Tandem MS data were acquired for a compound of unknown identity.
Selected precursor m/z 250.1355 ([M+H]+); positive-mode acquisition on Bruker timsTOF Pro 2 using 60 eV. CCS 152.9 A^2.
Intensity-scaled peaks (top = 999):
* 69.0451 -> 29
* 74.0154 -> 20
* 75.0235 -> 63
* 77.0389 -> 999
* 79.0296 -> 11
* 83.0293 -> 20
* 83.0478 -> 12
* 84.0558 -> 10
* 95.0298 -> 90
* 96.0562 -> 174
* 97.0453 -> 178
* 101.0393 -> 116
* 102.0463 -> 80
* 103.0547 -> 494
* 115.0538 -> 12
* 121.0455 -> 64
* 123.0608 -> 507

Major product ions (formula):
123.0608 C8H8F+, 103.0547 C8H7+, 97.0453 C6H6F+, 95.0298 C6H4F+, 77.0389 C6H5+
Neutral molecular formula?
C13H16FN3O
Substructure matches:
alcohol; aniline nitrogen; benzene ring; pyrazole; aryl fluoride
Deduced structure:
c1ccc(F)c(CNc2ccn(CCO)n2)c1C
